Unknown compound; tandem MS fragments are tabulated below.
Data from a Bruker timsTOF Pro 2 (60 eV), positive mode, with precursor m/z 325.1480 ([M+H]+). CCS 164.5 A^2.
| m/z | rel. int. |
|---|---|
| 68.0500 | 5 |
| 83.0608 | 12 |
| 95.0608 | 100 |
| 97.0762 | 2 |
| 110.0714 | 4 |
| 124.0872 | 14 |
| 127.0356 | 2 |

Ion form [M+H]+; neutral M computed as 325.1480 - 1.0073 = 324.1407.
42 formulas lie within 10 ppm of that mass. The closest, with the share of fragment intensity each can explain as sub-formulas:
C10H16N10O3 +0.1 ppm, 100%
C15H18F2N4O2 +2.9 ppm, 100%
C14H20N4O5 -8.2 ppm, 100%
C15H18F2N4O2 and C10H16N10O3 tie on the fragments. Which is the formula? C15H18F2N4O2 (+2.9 ppm, RDBE 8).
Candidate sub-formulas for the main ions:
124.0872 C6H10N3+, loss of C9H9F2NO2
110.0714 C5H8N3+, loss of C10H11F2NO2
95.0608 C5H7N2+, loss of C10H12F2N2O2
83.0608 C4H7N2+, loss of C11H12F2N2O2
With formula C15H18F2N4O2, the structure that explains the spectrum is C(CNC(=O)N(C)Cc1cnn(C)c1)Oc1ccc(F)c(F)c1.
